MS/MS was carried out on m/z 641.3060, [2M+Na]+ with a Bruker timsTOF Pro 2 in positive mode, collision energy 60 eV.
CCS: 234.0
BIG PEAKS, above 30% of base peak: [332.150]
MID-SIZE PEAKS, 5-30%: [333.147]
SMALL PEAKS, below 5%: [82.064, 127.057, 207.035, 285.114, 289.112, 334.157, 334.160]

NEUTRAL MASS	309.1590
FORMULA	C17H19N5O
SMILES	Cc1ccc(N2CCCC(Nc3nc4ccccc4o3)C2)nn1
